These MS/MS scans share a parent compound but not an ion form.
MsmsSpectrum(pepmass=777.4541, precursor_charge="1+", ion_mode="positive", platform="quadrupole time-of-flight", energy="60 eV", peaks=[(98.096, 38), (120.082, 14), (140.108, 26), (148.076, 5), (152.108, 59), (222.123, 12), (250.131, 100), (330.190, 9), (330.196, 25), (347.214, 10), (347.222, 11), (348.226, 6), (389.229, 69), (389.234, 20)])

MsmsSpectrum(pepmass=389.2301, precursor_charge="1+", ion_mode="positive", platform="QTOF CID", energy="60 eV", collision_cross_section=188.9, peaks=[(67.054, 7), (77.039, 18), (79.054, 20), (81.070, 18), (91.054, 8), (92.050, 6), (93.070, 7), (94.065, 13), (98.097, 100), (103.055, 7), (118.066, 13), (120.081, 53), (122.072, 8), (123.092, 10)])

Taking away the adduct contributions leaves 388.2234 from 777.4541 as [2M+H]+, 388.2228 from 389.2301 as [M+H]+.
formula: C19H28N6O3
fragments: from the [2M+H]+ precursor, 389.229 C19H29N6O3+; 250.131 C11H16N5O2+; 140.108 C8H14NO+; 120.082 C8H10N+; 98.096 C6H12N+
smiles: COCCn1nnc2c1CC(c1nc(C3(NC(C)=O)CCCCC3)no1)CC2
